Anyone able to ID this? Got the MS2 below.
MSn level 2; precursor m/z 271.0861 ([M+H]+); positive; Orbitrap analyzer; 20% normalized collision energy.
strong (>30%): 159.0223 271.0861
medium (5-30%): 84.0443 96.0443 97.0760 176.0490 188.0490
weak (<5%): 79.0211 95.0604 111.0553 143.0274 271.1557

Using [M+H]+, the arithmetic 271.0861 - 1.0073 gives 270.0788 Da for M.
Even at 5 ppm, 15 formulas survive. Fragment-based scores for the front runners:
C8H8F2N8O -0.3 ppm, 95%
C10H14N4O3S +0.6 ppm, 100%
C10H11F5N2O -1.2 ppm, 61%
C7H15FN4O4S -3.6 ppm, 100%
Rather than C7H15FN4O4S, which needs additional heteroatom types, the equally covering C10H14N4O3S is selected (+0.6 ppm, RDBE 6).
Product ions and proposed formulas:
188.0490 C6H10N3O2S+, loss of C4H5NO
176.0490 C5H10N3O2S+, loss of C5H5NO
159.0223 C5H7N2O2S+, loss of C5H8N2O
143.0274 C5H7N2OS+, loss of C5H8N2O2
97.0760 C5H9N2+, loss of C5H6N2O3S
96.0443 C5H6NO+, loss of C5H9N3O2S
84.0443 C4H6NO+, loss of C6H9N3O2S
Putative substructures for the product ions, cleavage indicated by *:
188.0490 *CNS(=O)(=O)c1cn(C)nc1C
176.0490 *NS(=O)(=O)c1cn(C)nc1C
159.0223 *S(=O)(=O)c1cn(C)nc1C
97.0760 *c1cn(C)nc1C
Assigned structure C(NS(=O)(=O)c1cn(C)nc1C)c1ocnc1C; molecular formula C10H14N4O3S.
